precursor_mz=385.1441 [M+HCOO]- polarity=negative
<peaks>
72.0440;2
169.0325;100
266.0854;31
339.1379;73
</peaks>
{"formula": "C16H24N2O4S", "neutral_losses": "CH2O2 (formic acid from the adduct) to 339.1379", "name": "2-[1-(2-ethylbenzenesulfonyl)-3-hydroxypiperidin-3-yl]-N-methylacetamide", "smiles": "CCc1ccccc1S(=O)(=O)N1CCCC(O)(CC(=O)NC)C1", "instrument": "Bruker timsTOF Pro 2", "collision_energy": "20 eV", "ccs": "195.1"}
